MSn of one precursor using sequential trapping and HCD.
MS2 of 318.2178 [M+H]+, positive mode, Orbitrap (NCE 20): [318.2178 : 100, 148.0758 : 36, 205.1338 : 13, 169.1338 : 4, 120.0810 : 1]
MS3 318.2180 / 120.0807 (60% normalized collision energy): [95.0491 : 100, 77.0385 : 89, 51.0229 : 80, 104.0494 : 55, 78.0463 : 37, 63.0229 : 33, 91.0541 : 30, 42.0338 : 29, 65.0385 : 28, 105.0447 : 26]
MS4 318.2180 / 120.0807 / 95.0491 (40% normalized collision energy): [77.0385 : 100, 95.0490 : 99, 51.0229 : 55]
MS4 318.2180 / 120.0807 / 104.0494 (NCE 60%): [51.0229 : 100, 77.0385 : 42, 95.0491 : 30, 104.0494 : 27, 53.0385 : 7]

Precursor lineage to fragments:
C18H28N3O2+, minus C10H18N2O2 gives C8H10N+, minus CH4 gives C7H6N+
What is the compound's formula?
C18H27N3O2
Canonical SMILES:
CN(C)c1cccc(C(=O)N2CCCN(C3CCOC3)CC2)c1
